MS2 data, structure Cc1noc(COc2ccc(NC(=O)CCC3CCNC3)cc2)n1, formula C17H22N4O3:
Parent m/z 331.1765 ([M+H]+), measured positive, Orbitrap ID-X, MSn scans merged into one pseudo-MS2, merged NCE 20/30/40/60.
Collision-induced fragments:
strong (>30%): 82.0650 [C5H8N+] 126.0912 [C7H12NO+]
medium (5-30%): 67.0416 [C4H5N+] 68.0495 [C4H6N+] 69.0573 [C4H7N+] 172.0506 [C9H6N3O+] 331.1768 [C17H23N4O3+]
weak (<5%): 54.0338 [C3H4N+] 55.0542 [C4H7+] 80.0494 [C5H6N+]
